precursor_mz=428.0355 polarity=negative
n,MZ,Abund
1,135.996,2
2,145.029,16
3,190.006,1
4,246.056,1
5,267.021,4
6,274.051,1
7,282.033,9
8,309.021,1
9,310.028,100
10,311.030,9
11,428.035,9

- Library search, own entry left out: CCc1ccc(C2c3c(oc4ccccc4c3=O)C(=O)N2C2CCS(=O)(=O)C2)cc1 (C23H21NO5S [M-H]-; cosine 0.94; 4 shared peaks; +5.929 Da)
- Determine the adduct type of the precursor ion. [M-H]-
- Which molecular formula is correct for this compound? C21H16ClNO5S
- Write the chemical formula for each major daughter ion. 310.028 C17H9ClNO3-; 282.033 C16H9ClNO2-; 267.021 C16H8ClO2-; 145.029 C9H5O2-
- Seeing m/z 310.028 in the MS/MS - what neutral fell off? C4H6O2S
- Rings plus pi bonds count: 14
- What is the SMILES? O=C1c2oc3ccccc3c(=O)c2C(c2ccc(Cl)cc2)N1C1CCS(=O)(=O)C1
- Instrument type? Bruker timsTOF Pro 2
- Energy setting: stepped 20/40/60 eV
- Collision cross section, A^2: 200.0
